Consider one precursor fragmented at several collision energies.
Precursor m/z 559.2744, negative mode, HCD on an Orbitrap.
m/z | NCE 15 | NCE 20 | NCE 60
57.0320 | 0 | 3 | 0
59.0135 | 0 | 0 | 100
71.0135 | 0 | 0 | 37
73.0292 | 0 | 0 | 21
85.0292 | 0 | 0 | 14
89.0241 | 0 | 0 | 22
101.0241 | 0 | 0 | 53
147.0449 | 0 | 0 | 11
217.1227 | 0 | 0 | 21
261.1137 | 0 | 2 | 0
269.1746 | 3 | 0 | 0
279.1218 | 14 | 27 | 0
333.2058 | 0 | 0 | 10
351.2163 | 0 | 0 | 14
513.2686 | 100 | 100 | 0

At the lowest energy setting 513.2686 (C26H41O10-) is the base peak; at the highest, 59.0135 (C2H3O2-) is.
Question: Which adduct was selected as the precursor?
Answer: [M+HCOO]-
Question: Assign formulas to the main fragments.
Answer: 513.2686 C26H41O10-; 351.2163 C20H31O5-; 333.2058 C20H29O4-; 279.1218 C15H19O5-; 217.1227 C14H17O2-; 147.0449 C9H7O2-; 101.0241 C4H5O3-; 89.0241 C3H5O3-
Question: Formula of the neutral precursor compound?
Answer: C26H42O10
Question: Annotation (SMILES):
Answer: CC1(CCOC2OC(CO)C(O)C(O)C2O)CCC23OC2(C1)C(O)CC1C(C)(C(=O)O)CCCC13C
